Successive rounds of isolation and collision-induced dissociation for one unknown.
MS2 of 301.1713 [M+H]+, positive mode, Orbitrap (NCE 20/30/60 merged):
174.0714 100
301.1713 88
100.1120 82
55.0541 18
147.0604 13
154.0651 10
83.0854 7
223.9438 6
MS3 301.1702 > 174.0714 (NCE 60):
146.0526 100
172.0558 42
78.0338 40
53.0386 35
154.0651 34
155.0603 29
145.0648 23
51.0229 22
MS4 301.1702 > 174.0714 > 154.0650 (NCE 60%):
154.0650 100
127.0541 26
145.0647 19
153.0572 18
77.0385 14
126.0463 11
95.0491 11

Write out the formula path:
C18H22FN2O+ -(C7H13NO)-> C11H9FN+ -(FH)-> C11H8N+
formula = C18H21FN2O
name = 2-[1-(4-FLUOROPHENYL)-1H-PYRROL-2-YL]-1-(3-METHYLPIPERIDIN-1-YL)ETHAN-1-ONE
smiles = CC1CCCN(C(=O)Cc2cccn2-c2ccc(F)cc2)C1
